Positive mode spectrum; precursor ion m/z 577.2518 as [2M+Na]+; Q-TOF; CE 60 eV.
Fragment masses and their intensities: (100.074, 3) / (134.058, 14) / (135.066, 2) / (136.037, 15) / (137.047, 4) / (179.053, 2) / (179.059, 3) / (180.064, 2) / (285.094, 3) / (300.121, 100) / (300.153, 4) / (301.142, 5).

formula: C15H19NO4
fragments: 300.121 C15H19NNaO4+, 136.037 C5H7NNaO2+, 134.058 C6H9NNaO+
smiles: Cc1cccc(C)c1OCC(=O)N1CCC(C(=O)O)C1
